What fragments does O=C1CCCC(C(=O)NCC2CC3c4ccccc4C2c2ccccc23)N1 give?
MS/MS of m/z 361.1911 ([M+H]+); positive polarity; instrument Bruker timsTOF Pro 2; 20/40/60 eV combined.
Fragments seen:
91.0549 <4.7>, 98.0608 <23.3>, 178.0788 <38.5>, 183.1139 <3.9>, 191.0872 <7.1>, 204.0946 <4.0>, 219.1180 <22.8>, 236.1444 <25.4>, 361.1914 <100.0>
CCS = 192.1
